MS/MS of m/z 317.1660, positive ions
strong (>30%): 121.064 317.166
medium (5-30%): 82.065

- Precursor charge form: [M+H]+
- Which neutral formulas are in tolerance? C18H21FN2O2 (+0.1 ppm), C8H19F3N8O2 (+1.3 ppm), C9H24N4O8 (-2.2 ppm); 17 CHNOPSFCl formulas within 5 ppm
- What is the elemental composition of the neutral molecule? C18H21FN2O2
- What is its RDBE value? 9
- Report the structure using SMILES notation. COc1ccccc1CN1CCC(COc2ccc(F)cn2)C1
- Which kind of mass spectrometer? Orbitrap ID-X
- CE: NCE 20%
